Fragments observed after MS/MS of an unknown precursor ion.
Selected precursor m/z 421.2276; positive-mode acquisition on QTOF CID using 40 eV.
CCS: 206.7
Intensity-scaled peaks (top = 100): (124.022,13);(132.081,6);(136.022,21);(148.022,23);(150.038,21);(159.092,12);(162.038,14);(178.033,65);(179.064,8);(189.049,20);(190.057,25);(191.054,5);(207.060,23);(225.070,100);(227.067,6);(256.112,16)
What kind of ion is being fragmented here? [M+H]+. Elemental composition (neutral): C21H32N4O3S. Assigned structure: C1C2CCC(C2)C1CCNC(=O)N1CCN(c2ccccc2S(=O)(=O)NC)CC1.
